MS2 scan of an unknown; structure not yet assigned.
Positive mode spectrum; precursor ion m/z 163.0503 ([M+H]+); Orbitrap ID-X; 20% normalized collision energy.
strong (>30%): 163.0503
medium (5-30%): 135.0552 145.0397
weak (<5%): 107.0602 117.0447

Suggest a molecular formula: C8H6N2O2
Molecular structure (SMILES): O=C(O)c1cc2cccn2cn1
